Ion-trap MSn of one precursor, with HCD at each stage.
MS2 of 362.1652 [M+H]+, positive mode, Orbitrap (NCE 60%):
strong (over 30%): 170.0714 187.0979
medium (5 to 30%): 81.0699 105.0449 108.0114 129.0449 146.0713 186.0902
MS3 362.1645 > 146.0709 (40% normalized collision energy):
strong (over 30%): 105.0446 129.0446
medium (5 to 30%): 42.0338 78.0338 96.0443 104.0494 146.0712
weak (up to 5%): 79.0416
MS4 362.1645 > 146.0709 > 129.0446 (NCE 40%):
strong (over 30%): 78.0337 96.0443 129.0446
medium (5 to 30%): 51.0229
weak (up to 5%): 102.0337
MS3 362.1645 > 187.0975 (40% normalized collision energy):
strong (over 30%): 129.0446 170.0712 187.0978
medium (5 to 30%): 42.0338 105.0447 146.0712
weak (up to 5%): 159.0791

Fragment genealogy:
C17H24N5O2S+ -(C9H16N2O2S)-> C8H8N3+ -(H3N)-> C8H5N2+
C17H24N5O2S+ -(C7H13NO2S)-> C10H11N4+
{"formula": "C17H23N5O2S", "smiles": "Cc1nc(NC2CCCC2CNS(C)(=O)=O)cc(-c2ccccn2)n1"}
